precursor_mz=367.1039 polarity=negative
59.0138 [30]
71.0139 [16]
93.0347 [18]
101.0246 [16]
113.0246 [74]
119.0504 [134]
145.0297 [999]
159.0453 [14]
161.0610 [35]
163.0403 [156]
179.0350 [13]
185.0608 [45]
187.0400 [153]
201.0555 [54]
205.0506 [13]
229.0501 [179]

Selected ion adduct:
[M-H]-
Formula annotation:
C17H20O9
Which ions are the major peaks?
229.0501 C13H9O4-, 201.0555 C12H9O3-, 187.0400 C11H7O3-, 185.0608 C12H9O2-, 163.0403 C9H7O3-, 145.0297 C9H5O2-, 119.0504 C8H7O-, 113.0246 C5H5O3-
Losses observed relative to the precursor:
C6H12O6 (a hexose) to 187.0400
Substructures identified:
ester, phenol, alcohol, benzene ring
Tentative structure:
CC(=O)OC1C(O)C(CO)OC(O)C1OC(=O)C=Cc1ccc(O)cc1
Which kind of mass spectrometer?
Orbitrap ID-X
Energy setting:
30% (normalized)
